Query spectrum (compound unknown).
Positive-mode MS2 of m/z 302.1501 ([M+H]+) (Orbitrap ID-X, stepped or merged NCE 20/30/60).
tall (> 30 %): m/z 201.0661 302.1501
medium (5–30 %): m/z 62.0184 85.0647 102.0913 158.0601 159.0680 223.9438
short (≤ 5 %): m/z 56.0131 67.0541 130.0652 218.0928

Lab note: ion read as [M+H]+, so M = 302.1501 - 1.0073 = 301.1428 Da.
16 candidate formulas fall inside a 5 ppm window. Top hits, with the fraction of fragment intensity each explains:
C16H19N3O3 +0.6 ppm, 93%
C11H20ClN7O +3.4 ppm, 77%
C10H20N7O2P +4.0 ppm, 89%
Most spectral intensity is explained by C16H19N3O3; it sits at +0.6 ppm with RDBE 9.
MS2 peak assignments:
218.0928 C11H12N3O2+, loss of C5H8O
201.0661 C11H9N2O2+, loss of C5H11NO
159.0680 C10H9NO+, loss of C6H11N2O2
158.0601 C10H8NO+, loss of C6H12N2O2
130.0652 C9H8N+, loss of C7H12N2O3
102.0913 C5H12NO+, loss of C11H8N2O2
85.0647 C5H9O+, loss of C11H11N3O2
67.0541 C5H7+, loss of C11H13N3O3
56.0131 C2H2NO+, loss of C14H18N2O2
Substructure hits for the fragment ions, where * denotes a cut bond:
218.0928 *NC(=O)NCc1cncc(-c2ccoc2)c1
201.0661 *C(=O)NCc1cncc(-c2ccoc2)c1
159.0680 *Cc1cncc(-c2ccoc2)c1
158.0601 *Cc1cncc(-c2ccoc2)c1
In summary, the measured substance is O=C(NCc1cncc(-c2ccoc2)c1)NC1CCOCC1, of composition C16H19N3O3.
